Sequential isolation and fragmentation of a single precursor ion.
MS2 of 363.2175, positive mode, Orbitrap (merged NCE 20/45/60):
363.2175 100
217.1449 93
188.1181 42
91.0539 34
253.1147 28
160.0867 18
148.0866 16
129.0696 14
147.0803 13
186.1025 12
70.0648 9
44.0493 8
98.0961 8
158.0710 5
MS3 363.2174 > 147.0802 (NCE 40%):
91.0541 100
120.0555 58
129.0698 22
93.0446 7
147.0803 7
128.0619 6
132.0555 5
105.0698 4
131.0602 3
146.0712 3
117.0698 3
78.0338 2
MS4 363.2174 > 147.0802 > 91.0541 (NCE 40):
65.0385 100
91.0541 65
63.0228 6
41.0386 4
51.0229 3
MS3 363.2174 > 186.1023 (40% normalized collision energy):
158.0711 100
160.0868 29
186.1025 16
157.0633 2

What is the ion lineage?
C22H27N4O+ -(C12H16N4)-> C10H11O+ -(C3H4O)-> C7H7+
C22H27N4O+ -(C11H15NO)-> C11H12N3+
Adduct: [M+H]+
Formula: C22H26N4O
Smiles: CCn1c(C2CCN(C(=O)CCCc3ccccc3)C2)nc2cccnc21
Name: 1-(3-{3-ETHYL-3H-IMIDAZO[4,5-B]PYRIDIN-2-YL}PYRROLIDIN-1-YL)-4-PHENYLBUTAN-1-ONE
